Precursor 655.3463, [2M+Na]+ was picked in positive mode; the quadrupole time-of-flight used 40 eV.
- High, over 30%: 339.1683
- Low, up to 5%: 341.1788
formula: C18H24N2O3
fragments: 339.1683 C18H24N2NaO3+
rdbe: 8
